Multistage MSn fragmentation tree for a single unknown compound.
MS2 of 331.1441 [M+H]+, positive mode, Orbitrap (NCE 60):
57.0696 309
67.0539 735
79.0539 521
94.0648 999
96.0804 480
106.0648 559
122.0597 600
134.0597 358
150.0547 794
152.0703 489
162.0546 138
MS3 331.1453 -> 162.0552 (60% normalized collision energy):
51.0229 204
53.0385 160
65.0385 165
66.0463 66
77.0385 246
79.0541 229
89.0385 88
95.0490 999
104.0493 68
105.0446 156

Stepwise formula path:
C18H20FN2O3+ -(C9H12FNO)-> C9H8NO2+
Which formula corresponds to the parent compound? C18H19FN2O3
Please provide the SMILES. O=C(c1coc(C2CCOCC2)n1)N1CCCc2ccc(F)cc21
